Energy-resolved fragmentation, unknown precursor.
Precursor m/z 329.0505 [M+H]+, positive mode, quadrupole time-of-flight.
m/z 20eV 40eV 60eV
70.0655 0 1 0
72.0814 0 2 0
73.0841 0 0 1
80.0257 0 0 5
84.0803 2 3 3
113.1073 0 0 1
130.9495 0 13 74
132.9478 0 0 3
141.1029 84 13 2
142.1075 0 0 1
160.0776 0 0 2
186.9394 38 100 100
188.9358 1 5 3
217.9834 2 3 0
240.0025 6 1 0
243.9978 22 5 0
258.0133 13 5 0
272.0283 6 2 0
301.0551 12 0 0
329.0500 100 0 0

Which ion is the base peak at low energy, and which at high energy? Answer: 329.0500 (C13H18BrN2O3+) and 186.9394 (C6H4BrO2+), respectively.
Major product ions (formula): 301.0551 C12H18BrN2O2+, 258.0133 C10H13BrNO2+, 243.9978 C9H11BrNO2+, 186.9394 C6H4BrO2+, 141.1029 C7H13N2O+, 130.9495 C4H4Br+. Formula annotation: C13H17BrN2O3. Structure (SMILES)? CCN1CCCN(C(=O)c2cc(C)c(Br)o2)CC1=O.
